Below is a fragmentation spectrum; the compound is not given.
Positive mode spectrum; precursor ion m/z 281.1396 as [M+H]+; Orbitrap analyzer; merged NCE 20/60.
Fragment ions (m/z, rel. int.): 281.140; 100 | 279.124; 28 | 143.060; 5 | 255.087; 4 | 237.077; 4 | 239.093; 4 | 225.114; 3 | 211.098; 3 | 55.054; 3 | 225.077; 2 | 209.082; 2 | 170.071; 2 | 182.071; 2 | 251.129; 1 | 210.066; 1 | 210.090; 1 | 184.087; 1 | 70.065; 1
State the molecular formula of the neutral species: C16H16N4O. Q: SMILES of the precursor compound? Cc1nn2c(nc(N3CCCC3)c3ccccc32)c1C=O. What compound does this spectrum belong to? 2-methyl-5-pyrrolidin-1-ylpyrazolo[1,5-a]quinazoline-3-carbaldehyde.
